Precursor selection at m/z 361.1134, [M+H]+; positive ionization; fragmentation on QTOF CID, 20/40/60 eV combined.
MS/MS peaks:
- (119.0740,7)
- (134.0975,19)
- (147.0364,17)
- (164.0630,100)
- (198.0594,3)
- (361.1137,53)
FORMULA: C17H17FN4O2S
FRAGMENTS: 198.0594 C9H12NO2S+; 164.0630 C8H7FN3+; 147.0364 C8H4FN2+
RDBE: 11
SMILES: n1cnc2c(F)cccc2c1NC(C)c1ccc(S(=O)(=O)NC)cc1
NAME: 4-{1-[(8-fluoroquinazolin-4-yl)amino]ethyl}-N-methylbenzene-1-sulfonamide
